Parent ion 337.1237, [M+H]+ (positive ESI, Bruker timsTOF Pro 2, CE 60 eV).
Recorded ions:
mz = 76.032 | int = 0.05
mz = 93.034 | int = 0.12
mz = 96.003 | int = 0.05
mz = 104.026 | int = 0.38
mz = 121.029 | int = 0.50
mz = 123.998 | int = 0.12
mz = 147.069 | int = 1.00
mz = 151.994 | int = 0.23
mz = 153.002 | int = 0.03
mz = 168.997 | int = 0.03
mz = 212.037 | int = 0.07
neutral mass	336.1144
precursor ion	C16H21N2O4S+
fragments	168.997 C7H5O3S+; 153.002 C7H5O2S+; 151.994 C7H4O2S+; 147.069 C9H9NO+; 123.998 C6H4OS+; 104.026 C7H4O+; 96.003 C5H4S+; 76.032 C6H4+
formula	C16H20N2O4S
groups	amide, lactam, benzene ring, piperazine
smiles	O=C1CN(C(=O)c2ccc(S(=O)(=O)C3CCCC3)cc2)CCN1
